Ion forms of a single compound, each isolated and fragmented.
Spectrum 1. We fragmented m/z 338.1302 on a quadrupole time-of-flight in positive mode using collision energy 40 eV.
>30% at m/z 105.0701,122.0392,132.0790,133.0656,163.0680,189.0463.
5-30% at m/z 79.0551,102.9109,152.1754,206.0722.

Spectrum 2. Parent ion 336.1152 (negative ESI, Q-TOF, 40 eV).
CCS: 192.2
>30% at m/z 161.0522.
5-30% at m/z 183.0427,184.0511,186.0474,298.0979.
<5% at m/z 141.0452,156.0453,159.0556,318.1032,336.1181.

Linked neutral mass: 337.1229 from 338.1302 as [M+H]+; 337.1225 from 336.1152 as [M-H]-
FORMULA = C19H16FN3O2
FRAGMENTS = from the [M+H]+ precursor, 206.0722 C10H9FN3O+; 189.0463 C10H6FN2O+; 132.0790 C9H10N+; 105.0701 C8H9+
SMILES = O=C(NC1c2ccccc2CC1O)c1c[nH]nc1-c1ccccc1F
